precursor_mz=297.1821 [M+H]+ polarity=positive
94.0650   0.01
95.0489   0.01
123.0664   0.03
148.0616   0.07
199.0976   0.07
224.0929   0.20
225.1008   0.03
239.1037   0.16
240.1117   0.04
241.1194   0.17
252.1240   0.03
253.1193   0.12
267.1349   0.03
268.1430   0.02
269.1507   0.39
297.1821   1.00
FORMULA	C16H20N6
FRAGMENTS	269.1507 C14H17N6+; 241.1194 C12H13N6+; 224.0929 C12H10N5+
NEUTRAL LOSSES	C2H4 (ethylene) to 269.1507, C4H11N (diethylamine) to 224.0929
SMILES	c1nn(C)c2nc(N(CC)CC)nc(Nc3ccccc3)c12
INSTRUMENT	Orbitrap ID-X
COLLISION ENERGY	stepped or merged NCE 20/45/60
